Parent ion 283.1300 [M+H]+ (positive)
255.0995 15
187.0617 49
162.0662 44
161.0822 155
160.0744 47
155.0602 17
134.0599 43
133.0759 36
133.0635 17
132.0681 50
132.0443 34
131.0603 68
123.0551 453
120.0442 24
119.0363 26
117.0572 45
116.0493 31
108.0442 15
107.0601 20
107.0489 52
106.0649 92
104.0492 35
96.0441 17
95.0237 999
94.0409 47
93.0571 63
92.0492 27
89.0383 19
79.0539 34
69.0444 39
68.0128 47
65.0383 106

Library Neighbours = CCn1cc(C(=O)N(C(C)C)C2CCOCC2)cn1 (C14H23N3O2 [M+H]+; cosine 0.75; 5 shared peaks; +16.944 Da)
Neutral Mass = 282.1229
Formula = C14H14N6O
Fragments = 187.0617 C9H7N4O+; 161.0822 C8H9N4+; 160.0744 C8H8N4+; 123.0551 C6H7N2O+; 104.0492 C7H6N+; 95.0237 C4H3N2O+; 93.0571 C6H7N+; 69.0444 C3H5N2+
Smiles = CCn1cc(C(=O)Nc2ccc(-n3ccnn3)cc2)cn1
Instrument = Orbitrap ID-X
Collision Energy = 60% (normalized)
